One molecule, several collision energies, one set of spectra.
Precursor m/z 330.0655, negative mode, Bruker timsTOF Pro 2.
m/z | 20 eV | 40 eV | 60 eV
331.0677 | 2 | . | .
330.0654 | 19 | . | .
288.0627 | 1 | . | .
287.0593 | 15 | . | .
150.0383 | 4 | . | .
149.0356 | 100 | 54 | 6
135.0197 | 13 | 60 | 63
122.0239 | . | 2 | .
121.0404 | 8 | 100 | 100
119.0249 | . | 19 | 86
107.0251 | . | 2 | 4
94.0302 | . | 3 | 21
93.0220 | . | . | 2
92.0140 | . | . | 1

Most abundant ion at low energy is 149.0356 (C7H5N2O2-); at high energy it is 121.0404 (C6H5N2O-).
adduct: [M-H]-
fragments: 149.0356 C7H5N2O2-; 135.0197 C6H3N2O2-; 121.0404 C6H5N2O-; 119.0249 C6H3N2O-
formula: C16H14ClN3O3
smiles: Cc1cc(C)c(NC(=O)Cn2c(=O)oc3cccnc32)c(Cl)c1
name: N-(2-chloro-4,6-dimethylphenyl)-2-{2-oxo-2H,3H-[1,3]oxazolo[4,5-b]pyridin-3-yl}acetamide
